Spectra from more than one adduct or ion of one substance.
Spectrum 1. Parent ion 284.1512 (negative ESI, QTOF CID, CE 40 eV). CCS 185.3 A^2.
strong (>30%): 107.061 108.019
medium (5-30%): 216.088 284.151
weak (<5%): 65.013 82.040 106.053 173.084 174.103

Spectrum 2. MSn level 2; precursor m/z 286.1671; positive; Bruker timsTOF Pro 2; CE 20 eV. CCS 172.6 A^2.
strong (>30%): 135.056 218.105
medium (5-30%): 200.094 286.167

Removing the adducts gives 285.1585 from 284.1512 as [M-H]-, 285.1598 from 286.1671 as [M+H]+.
Proposed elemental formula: C15H19N5O
Write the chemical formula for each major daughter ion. from the [M-H]- precursor, 216.088 C10H10N5O-; 108.019 C4H2N3O-; 107.061 C6H7N2-; 65.013 C3HN2-
Deduced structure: [nH]1nc(C(=O)Nc2ccnn2C2CCCC2)cc1C1CC1
